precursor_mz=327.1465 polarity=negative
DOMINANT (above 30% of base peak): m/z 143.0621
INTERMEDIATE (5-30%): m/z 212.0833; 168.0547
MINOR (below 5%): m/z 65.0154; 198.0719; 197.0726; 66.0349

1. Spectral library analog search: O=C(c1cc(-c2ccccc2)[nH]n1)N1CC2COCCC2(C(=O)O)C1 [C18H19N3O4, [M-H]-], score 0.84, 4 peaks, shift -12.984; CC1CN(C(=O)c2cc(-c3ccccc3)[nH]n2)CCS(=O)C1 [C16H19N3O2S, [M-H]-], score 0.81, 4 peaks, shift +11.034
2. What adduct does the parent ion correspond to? [M-H]-
3. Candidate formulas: C16H28Cl2F2 (+0.5 ppm), C17H20N4O3 (+0.7 ppm), C14H27ClF2N2S (-4.2 ppm), C12H20F4N4O2 (+4.7 ppm); 45 CHNOPSFCl formulas within 10 ppm
4. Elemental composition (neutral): C17H20N4O3
5. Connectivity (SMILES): CCOC(=O)N1CCN(C(=O)c2cc(-c3ccccc3)[nH]n2)CC1
6. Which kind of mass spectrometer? Bruker timsTOF Pro 2
7. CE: 60 eV
8. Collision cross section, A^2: 188.5
